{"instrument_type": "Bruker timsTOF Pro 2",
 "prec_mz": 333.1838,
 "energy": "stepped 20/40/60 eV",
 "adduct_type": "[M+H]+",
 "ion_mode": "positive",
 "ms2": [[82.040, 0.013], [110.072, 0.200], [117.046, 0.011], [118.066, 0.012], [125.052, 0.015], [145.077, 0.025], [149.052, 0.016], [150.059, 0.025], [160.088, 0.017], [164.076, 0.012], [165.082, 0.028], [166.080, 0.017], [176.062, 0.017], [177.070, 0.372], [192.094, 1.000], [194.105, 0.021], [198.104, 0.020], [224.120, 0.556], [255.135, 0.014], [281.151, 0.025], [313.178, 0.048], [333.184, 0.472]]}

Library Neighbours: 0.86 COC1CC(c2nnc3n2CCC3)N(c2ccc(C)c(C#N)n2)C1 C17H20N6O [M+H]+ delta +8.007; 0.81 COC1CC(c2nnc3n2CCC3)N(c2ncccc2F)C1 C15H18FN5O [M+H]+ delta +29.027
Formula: C16H21FN6O
Precursor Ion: C16H22FN6O+
Fragments: 313.178 C16H21N6O+, 224.120 C11H15FN3O+, 192.094 C10H11FN3+
Rdbe: 9
Smiles: Fc1c(CC)ncnc1N1CC(OC)CC1c1nnc2n1CCC2
